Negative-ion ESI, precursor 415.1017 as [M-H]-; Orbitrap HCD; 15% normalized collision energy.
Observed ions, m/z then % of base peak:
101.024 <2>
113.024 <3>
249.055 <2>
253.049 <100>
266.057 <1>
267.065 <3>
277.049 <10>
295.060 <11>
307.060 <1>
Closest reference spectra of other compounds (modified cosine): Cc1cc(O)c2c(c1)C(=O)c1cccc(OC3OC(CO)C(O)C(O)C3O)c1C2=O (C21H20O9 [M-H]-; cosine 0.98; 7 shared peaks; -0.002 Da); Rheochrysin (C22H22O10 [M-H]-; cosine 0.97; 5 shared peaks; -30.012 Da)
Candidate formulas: C11H22Cl2N8O5 (-0.1 ppm), C13H25Cl2F3N2O5 (-0.7 ppm), C13H21ClN10S2 (+2.2 ppm), C21H20O9 (-4.2 ppm), C20H20F4O3S (+4.9 ppm); 122 CHNOPSFCl formulas within 5 ppm
Which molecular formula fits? C21H20O9
Annotate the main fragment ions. 295.060 C17H11O5-; 277.049 C17H9O4-; 253.049 C15H9O4-
State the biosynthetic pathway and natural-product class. Polyketides > Polycyclic aromatic polyketides > Anthraquinones and anthrones
Molecular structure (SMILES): Cc1cc(OC2OC(CO)C(O)C(O)C2O)c2c(c1)C(=O)c1cccc(O)c1C2=O
Library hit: Chrysophanein
Known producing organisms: Picramnia latifolia
